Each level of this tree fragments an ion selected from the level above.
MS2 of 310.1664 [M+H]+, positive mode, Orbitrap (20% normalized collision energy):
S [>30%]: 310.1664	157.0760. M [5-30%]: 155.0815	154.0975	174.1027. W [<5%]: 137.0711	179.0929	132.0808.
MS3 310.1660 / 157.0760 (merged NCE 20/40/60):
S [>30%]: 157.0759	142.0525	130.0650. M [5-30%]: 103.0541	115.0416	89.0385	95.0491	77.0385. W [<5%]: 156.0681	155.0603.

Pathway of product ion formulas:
C17H20N5O+, minus C7H11N3O gives C10H9N2+
FORMULA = C17H19N5O
SMILES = Cc1[nH]c2ccccc2c1C=NNC(=O)c1cc(C(C)C)[nH]n1
